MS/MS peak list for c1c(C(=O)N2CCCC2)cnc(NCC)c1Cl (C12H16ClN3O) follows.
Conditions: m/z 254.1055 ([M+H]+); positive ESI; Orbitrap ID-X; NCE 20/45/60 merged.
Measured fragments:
mz 70.029 intens 69 = C3H4NO+
mz 70.065 intens 109 = C4H8N+
mz 87.995 intens 70
mz 111.995 intens 65 = C5H3ClN+
mz 116.026 intens 65
mz 127.006 intens 55 = C5H4ClN2+
mz 155.001 intens 169 = C6H4ClN2O+
mz 157.016 intens 310 = C6H6ClN2O+
mz 183.032 intens 169 = C8H8ClN2O+
mz 185.048 intens 176 = C8H10ClN2O+
mz 226.075 intens 54 = C10H13ClN3O+
mz 254.106 intens 1000 = C12H17ClN3O+
